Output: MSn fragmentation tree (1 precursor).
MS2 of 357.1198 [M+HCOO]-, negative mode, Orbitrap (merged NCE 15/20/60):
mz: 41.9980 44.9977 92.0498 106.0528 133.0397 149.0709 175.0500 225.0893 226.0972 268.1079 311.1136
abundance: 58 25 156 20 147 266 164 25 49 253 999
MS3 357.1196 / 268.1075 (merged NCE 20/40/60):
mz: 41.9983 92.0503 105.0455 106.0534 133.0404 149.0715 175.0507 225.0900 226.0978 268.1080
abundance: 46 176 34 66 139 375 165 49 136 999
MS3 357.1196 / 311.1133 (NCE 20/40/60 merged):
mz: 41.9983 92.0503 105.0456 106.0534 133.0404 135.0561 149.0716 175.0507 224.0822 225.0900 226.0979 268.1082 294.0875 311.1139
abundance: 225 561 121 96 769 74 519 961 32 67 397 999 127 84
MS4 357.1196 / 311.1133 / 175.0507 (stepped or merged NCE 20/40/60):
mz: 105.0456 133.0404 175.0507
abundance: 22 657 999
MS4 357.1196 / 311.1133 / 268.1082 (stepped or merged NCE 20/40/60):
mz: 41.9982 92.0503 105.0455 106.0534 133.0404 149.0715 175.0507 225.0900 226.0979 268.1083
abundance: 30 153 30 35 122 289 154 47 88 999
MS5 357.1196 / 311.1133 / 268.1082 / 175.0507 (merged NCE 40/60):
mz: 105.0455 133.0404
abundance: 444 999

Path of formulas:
C17H17N4O5-, minus C2H3NO3 gives C15H14N3O2-
C17H17N4O5-, minus CH2O2 gives C16H15N4O3-, minus C7H8N2O gives C9H7N2O2-
C17H17N4O5-, minus CH2O2 gives C16H15N4O3-, minus CHNO gives C15H14N3O2-, minus C6H7N gives C9H7N2O2-
Question: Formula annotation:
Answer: C16H16N4O3
Question: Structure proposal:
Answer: CC(=O)Nc1ccc(NC(=O)c2ccc(NC(N)=O)cc2)cc1
